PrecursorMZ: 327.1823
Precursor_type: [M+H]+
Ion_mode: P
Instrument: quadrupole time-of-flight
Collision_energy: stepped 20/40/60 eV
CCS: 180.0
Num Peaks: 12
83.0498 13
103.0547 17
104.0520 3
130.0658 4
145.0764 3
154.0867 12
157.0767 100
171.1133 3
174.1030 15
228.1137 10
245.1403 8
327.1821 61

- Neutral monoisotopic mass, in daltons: 326.1743
- Interpret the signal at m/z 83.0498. C5H7O+
- Proposed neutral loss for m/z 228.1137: C5H9NO
- What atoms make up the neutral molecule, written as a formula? C18H22N4O2
- Unsaturation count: 10
- Predicted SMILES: CC1CC1C(=O)NCCC(=O)NCc1ncc(-c2ccccc2)[nH]1
